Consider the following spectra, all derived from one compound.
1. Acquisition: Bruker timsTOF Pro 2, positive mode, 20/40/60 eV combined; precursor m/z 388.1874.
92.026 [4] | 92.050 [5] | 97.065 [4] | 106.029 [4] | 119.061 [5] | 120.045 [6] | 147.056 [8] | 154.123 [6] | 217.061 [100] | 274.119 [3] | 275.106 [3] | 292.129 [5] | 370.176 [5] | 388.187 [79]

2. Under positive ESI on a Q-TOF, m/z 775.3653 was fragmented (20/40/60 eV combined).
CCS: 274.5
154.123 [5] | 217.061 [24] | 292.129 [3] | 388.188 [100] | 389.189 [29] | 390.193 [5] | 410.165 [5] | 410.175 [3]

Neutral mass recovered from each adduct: 387.1801 from 388.1874 as [M+H]+; 387.1790 from 775.3653 as [2M+H]+.
formula	C20H25N3O5
fragments	from the [2M+H]+ precursor, 388.188 C20H26N3O5+; 292.129 C14H18N3O4+; 217.061 C11H9N2O3+; 154.123 C9H16NO+
smiles	Cc1nc(COc2cccc(C(=O)N3CC(C)OC4(CCOCC4)C3)c2)no1
